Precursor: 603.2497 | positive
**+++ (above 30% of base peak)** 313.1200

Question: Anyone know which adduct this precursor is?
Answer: [2M+Na]+
Question: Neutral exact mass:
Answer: 290.1300
Question: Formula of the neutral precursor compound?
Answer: C12H22N2O4S
Question: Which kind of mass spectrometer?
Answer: Bruker timsTOF Pro 2
Question: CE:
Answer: 40 eV
Question: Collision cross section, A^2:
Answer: 231.5
